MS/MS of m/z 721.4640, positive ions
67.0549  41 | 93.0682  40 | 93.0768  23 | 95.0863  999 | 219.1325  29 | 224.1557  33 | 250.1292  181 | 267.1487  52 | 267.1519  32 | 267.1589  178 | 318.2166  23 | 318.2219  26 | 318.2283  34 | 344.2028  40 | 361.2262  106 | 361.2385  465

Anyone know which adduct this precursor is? [2M+H]+. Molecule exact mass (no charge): 360.2274. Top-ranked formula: C18H28N6O2. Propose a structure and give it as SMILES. CN(Cc1cc(=O)[nH]c(N)n1)C1CCN(C(=O)NC(C2CC2)C2CC2)C1. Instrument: Bruker timsTOF Pro 2. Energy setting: 60 eV. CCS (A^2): 284.4.
